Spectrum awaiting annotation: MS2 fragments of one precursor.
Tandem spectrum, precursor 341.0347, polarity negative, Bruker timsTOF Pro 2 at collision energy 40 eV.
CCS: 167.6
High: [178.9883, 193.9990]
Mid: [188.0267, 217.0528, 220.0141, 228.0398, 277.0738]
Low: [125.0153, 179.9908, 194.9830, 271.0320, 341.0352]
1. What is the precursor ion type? [M-H]-
2. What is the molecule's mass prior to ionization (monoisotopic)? 342.0417
3. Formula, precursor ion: C12H13ClF3N2O2S-
4. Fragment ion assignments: 271.0320 C11H12ClN2O2S-; 178.9883 C7H3ClF3-
5. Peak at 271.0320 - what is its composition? C11H12ClN2O2S-
6. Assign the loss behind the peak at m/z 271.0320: CHF3
7. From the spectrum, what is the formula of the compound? C12H14ClF3N2O2S
8. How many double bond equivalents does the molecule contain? 5
9. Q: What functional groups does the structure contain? secondary amine; sulfonamide; benzene ring; piperidine; trifluoromethyl; aryl chloride
10. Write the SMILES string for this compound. O=S(=O)(NC1CCNCC1)c1ccc(Cl)cc1C(F)(F)F
